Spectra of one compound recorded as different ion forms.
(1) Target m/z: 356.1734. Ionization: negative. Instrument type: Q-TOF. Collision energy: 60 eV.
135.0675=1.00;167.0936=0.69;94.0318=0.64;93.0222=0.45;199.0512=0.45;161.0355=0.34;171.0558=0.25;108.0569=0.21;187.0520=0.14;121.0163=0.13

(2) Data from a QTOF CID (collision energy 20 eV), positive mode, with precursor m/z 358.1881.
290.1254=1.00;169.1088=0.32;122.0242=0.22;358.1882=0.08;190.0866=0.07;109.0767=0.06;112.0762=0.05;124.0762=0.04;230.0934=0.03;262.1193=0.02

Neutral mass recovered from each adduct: 357.1807 from 356.1734 as [M-H]-; 357.1808 from 358.1881 as [M+H]+.
Question: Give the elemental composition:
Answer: C18H23N5O3
Question: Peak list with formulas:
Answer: from the [M+H]+ precursor, 290.1254 C13H16N5O3+, 190.0866 C11H12NO2+, 169.1088 C7H13N4O+, 122.0242 C6H4NO2+, 112.0762 C6H10NO+
Question: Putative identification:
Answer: 2-(cyclopentyloxy)-5-[(3S,4S)-3-methoxy-4-(1H-1,2,3-triazol-4-yl)pyrrolidine-1-carbonyl]pyridine
Question: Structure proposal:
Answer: c1nc(OC2CCCC2)ccc1C(=O)N1CC(OC)C(c2c[nH]nn2)C1
